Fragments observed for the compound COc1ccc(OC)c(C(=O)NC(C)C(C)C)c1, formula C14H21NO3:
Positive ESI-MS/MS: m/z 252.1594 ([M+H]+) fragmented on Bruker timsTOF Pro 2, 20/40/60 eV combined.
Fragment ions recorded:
252.161 (19), 182.082 (5), 165.056 (100), 150.032 (7), 122.037 (11), 107.050 (5), 107.013 (7), 77.039 (7)
